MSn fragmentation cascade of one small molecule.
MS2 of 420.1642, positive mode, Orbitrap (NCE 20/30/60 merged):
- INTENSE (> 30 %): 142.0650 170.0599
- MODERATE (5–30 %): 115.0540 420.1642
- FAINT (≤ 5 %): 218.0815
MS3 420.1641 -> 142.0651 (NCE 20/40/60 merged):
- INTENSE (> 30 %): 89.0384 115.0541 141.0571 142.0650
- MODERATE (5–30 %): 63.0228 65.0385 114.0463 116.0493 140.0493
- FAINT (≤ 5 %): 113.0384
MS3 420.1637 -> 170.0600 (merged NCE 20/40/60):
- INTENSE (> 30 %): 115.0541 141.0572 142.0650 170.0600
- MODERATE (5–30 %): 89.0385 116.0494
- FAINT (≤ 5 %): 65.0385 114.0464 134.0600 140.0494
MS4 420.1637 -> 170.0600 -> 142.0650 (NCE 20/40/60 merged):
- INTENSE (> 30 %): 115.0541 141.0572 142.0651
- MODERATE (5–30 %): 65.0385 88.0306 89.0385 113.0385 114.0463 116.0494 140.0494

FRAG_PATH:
C20H21F3N5O2+ -(C10H13F3N4O2)-> C10H8N+
C20H21F3N5O2+ -(C9H13F3N4O)-> C11H8NO+ -(CO)-> C10H8N+
adduct	[M+H]+
formula	C20H20F3N5O2
smiles	Cn1c(C(F)(F)F)nn(C2CCN(C(=O)c3ccc(-n4cccc4)cc3)CC2)c1=O
